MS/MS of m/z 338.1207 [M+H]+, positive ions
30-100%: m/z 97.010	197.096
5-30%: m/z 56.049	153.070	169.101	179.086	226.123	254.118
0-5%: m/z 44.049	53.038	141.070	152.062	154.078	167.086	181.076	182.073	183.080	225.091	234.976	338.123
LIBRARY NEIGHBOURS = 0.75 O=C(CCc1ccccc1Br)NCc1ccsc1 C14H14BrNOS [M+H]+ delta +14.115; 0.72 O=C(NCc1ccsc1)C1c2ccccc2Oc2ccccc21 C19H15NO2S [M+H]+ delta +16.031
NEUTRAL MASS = 337.1136
FORMULA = C20H19NO2S
FRAGMENTS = 254.118 C16H16NO2+; 197.096 C14H13O+; 153.070 C12H9+; 97.010 C5H5S+; 56.049 C3H6N+
GROUPS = amide; benzene ring; thiophene
SMILES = CC(Oc1ccc(-c2ccccc2)cc1)C(=O)NCc1cccs1
INSTRUMENT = Orbitrap ID-X
COLLISION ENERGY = stepped or merged NCE 15/20/60
